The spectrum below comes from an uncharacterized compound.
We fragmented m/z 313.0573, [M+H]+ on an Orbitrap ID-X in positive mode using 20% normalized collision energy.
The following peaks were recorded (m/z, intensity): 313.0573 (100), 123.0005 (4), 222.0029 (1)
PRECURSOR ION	C15H13N4S2+
FORMULA	C15H12N4S2
RDBE	12
GROUPS	benzene ring; thiophene
SMILES	c1ccc(CCc2nnc3sc(-c4cccs4)nn23)cc1
